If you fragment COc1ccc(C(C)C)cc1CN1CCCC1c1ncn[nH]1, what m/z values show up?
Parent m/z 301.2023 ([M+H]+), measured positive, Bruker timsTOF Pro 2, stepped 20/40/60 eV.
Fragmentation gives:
S (30-100%):
105.070 [C8H9+] 133.102 [C10H13+] 163.113 [C11H15O+] 301.203 [C17H25N4O+]
M (5-30%):
91.055 [C7H7+] 117.070 [C9H9+] 118.078 [C9H10+] 121.065 [C8H9O+] 137.083 [C6H9N4+]
W (0-5%):
77.039 [C6H5+] 79.055 [C6H7+] 93.071 [C7H9+] 103.055 [C8H7+] 115.055 [C9H7+] 131.086 [C10H11+] 232.170 [C15H22NO+]
